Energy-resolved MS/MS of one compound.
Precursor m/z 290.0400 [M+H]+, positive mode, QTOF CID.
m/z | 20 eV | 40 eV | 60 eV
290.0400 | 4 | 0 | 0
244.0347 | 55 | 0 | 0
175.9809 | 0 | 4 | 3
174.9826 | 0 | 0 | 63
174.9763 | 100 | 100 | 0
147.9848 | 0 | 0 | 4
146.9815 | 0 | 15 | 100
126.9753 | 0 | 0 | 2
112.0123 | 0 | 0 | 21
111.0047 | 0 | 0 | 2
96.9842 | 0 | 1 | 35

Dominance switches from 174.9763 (C7H2ClF2O+) to 146.9815 (C6H2ClF2+) across the collision energy range.
Question: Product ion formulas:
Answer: 244.0347 C11H9ClF2NO+, 174.9763 C7H2ClF2O+, 146.9815 C6H2ClF2+, 112.0123 C6H2F2+
Question: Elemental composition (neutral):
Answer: C12H10ClF2NO3
Question: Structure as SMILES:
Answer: O=C(O)C1CCCN1C(=O)c1cc(F)c(F)cc1Cl
